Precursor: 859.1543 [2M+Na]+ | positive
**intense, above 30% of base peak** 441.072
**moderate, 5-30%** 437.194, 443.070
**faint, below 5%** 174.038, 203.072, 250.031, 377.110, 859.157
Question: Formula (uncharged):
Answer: C20H19FN2O3S2
Question: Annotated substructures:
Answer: amide, sulfone, benzene ring, thiazole, aryl fluoride
Question: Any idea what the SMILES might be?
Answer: c1(-c2nc(CS(=O)(=O)CC(=O)N(C)Cc3cccc(F)c3)cs2)ccccc1
Question: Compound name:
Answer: N-[(3-fluorophenyl)methyl]-N-methyl-2-[(2-phenyl-1,3-thiazol-4-yl)methanesulfonyl]acetamide
Question: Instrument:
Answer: Bruker timsTOF Pro 2
Question: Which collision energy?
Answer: 20/40/60 eV combined
Question: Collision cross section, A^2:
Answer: 274.0
